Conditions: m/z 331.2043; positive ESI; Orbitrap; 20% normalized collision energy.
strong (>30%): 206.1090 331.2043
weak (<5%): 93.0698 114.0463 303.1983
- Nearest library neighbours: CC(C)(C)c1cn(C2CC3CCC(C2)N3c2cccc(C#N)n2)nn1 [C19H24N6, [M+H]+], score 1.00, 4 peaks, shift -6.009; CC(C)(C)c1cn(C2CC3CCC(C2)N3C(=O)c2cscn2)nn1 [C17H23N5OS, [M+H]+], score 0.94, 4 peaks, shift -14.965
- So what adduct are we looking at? [M+H]+
- Neutral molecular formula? C17H23FN6
- Annotated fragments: 206.1090 C11H13FN3+
- SMILES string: CC(C)(C)c1cn(C2CC3CCC(C2)N3c2ncncc2F)nn1
